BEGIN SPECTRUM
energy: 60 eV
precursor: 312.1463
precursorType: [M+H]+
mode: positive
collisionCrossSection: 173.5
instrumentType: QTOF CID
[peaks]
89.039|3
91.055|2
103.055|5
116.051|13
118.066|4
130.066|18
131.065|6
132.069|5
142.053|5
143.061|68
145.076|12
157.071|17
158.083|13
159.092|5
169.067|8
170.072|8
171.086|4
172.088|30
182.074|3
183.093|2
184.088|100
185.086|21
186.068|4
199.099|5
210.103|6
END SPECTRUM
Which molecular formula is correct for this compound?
C16H17N5O2
Structure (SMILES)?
Cc1noc(C2CC(O)CN2c2ncnc3c(C)cccc23)n1
Library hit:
(3S,5R)-5-(3-methyl-1,2,4-oxadiazol-5-yl)-1-(8-methylquinazolin-4-yl)pyrrolidin-3-ol
